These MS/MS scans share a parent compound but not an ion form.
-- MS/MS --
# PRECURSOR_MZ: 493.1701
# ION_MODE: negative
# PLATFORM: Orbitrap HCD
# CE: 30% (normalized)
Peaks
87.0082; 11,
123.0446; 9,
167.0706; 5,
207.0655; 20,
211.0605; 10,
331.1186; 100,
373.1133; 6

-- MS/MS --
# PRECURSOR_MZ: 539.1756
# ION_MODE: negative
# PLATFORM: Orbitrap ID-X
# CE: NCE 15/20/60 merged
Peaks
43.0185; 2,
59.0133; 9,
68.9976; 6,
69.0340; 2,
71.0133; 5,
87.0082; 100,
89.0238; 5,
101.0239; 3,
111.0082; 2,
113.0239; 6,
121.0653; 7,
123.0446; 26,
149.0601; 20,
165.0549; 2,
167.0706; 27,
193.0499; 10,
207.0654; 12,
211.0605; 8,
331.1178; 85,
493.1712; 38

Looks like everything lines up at 494.1774 from 493.1701 as [M-H]-, 494.1774 from 539.1756 as [M+HCOO]- neutral.
1. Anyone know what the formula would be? C24H30O11
2. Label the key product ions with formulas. from the [M-H]- precursor, 331.1186 C18H19O6-; 211.0605 C10H11O5-; 207.0655 C11H11O4-; 123.0446 C7H7O2-; 87.0082 C3H3O3-
3. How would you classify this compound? Lipids and lipid-like molecules > Prenol lipids
4. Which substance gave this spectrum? Syringopicroside
5. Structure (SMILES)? CC1C(=O)CC2C(C(=O)OCCc3ccc(O)cc3)=COC(OC3OC(CO)C(O)C(O)C3O)C12
